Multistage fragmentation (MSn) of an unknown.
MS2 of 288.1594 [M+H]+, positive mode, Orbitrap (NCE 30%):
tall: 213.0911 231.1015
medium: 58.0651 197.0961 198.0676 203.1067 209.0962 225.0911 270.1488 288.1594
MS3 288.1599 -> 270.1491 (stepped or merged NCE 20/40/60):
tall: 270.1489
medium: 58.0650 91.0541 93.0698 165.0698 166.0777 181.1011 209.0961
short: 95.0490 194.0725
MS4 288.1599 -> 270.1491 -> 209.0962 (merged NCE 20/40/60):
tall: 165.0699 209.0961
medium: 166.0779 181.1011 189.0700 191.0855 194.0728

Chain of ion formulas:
C17H22NO3+ -(H2O)-> C17H20NO2+ -(C2H7NO)-> C15H13O+
FORMULA: C17H21NO3
NP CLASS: Alkaloids / Tyrosine alkaloids
SMILES: COc1ccc2c3c1OC1CC(O)C=CC31CCN(C)C2
NAME: galanthamine
MAIN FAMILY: Amaryllidaceae
